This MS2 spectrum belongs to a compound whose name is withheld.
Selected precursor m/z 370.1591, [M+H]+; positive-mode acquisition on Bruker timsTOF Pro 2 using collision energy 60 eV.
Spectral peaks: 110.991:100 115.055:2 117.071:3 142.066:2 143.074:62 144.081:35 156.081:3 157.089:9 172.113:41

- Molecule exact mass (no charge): 369.1511
- Label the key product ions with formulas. 172.113 C12H14N+; 157.089 C11H11N+; 144.081 C10H10N+; 143.074 C10H9N+; 110.991 C5H3OS+
- What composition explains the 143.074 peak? C10H9N+
- Fragment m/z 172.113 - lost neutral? C8H10N2O2S
- Give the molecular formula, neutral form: C20H23N3O2S
- SMILES: CCc1cccc2c(CCNC(=O)C(C)NC(=O)c3cccs3)c[nH]c12
